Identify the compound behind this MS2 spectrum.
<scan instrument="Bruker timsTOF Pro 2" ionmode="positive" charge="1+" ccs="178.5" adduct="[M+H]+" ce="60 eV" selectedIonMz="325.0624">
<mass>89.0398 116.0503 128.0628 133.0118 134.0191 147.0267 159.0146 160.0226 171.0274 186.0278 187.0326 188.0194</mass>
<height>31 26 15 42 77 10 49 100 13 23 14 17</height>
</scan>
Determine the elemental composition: C15H11F3N2OS. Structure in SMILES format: N(CC#C)(CC(F)(F)F)C(=O)c1ccc(-c2cscn2)cc1. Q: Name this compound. N-(prop-2-yn-1-yl)-4-(1,3-thiazol-4-yl)-N-(2,2,2-trifluoroethyl)benzamide.
